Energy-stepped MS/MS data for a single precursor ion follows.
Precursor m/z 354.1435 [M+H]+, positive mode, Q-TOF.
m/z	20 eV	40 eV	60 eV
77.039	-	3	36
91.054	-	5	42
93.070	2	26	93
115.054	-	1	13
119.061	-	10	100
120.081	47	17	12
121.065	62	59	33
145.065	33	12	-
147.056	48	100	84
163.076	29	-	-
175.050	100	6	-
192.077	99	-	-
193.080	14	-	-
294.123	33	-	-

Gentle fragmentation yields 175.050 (C9H7N2O2+) as the main ion, while stronger fragmentation makes 119.061 (C7H7N2+) the main ion.
What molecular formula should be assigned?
C19H19N3O4
Top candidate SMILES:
Cc1ccccc1C(CC(=O)O)NC(=O)Cn1c(=O)[nH]c2ccccc21
